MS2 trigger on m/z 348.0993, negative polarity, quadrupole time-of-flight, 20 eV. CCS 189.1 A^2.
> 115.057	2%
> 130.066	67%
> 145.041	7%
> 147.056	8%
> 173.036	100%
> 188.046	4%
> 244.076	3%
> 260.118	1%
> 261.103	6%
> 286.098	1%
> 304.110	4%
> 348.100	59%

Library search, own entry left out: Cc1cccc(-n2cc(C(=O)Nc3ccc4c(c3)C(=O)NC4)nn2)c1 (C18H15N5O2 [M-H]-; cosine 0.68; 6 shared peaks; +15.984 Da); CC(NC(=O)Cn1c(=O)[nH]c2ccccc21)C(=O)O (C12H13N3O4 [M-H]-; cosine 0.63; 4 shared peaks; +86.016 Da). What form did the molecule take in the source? [M-H]-. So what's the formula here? C19H15N3O4. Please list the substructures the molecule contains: carboxylic acid, amide, benzene ring. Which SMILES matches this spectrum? O=C(NC1(C(=O)O)Cc2ccccc2C1)c1n[nH]c(=O)c2ccccc12.
